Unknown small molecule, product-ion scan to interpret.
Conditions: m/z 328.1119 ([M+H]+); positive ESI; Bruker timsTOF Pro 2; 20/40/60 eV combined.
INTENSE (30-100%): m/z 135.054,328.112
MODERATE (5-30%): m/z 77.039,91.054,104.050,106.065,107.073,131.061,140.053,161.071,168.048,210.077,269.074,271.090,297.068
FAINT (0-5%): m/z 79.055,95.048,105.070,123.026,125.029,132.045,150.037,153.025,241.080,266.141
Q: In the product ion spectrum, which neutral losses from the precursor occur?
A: CH5N (methylamine) to 297.068
Q: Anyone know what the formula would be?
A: C17H17N3O2S
Q: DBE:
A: 11
Q: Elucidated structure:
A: N(C)C(=O)c1cccc(-c2nc3sc(C)c(CC)c3c(=O)[nH]2)c1
